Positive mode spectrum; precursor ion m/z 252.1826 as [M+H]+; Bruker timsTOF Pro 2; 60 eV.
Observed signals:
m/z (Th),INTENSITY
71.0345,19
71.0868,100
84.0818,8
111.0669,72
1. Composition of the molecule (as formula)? C12H21N5O
2. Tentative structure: CCC(CC)C(=O)NC(C)c1nnnn1C1CC1
3. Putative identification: N-[1-(1-cyclopropyl-1H-1,2,3,4-tetrazol-5-yl)ethyl]-2-ethylbutanamide
